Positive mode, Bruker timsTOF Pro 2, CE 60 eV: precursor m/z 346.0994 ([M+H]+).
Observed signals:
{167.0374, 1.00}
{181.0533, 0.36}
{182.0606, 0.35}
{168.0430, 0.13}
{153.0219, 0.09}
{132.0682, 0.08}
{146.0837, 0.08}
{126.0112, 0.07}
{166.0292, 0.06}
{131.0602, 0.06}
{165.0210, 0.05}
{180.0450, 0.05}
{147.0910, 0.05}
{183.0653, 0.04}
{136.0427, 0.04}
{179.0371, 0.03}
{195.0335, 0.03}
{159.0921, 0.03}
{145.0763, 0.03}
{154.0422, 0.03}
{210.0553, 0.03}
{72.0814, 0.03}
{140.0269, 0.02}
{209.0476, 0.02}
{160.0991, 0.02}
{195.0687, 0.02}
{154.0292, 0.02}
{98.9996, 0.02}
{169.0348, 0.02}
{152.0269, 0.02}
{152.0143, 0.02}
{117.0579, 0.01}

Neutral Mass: 345.0914
Formula: C14H20ClN3O3S
Fragments: 181.0533 C9H10ClN2+; 167.0374 C8H8ClN2+; 165.0210 C8H6ClN2+; 153.0219 C7H6ClN2+; 146.0837 C9H10N2+; 132.0682 C8H8N2+; 131.0602 C8H7N2+; 126.0112 C6H5ClN+
Groups: amide; aniline nitrogen; sulfonamide; benzene ring; aryl chloride
Smiles: CCS(=O)(=O)N(C)CC(=O)N1CCN(C)c2ccc(Cl)cc21
